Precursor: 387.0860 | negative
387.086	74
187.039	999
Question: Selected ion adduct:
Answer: [M-H]-
Question: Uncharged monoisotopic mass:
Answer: 388.0947
Question: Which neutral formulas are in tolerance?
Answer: C9H18F6N6S2 (-1.5 ppm), C16H21FN2O4S2 (+1.5 ppm), C11H23Cl2N6O3P (-3.5 ppm), C23H16O6 (-3.6 ppm), C11H14ClF5N8 (-4.5 ppm); 88 CHNOPSFCl formulas within 5 ppm
Question: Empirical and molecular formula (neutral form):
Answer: C23H16O6
Question: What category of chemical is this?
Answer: Naphthalenecarboxylic acids and derivatives
Question: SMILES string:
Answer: O=C(O)c1cc2ccccc2c(Cc2c(O)c(C(=O)O)cc3ccccc23)c1O
Question: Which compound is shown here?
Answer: Pamoic acid
Question: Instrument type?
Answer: Orbitrap ID-X
Question: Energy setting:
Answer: 15% (normalized)
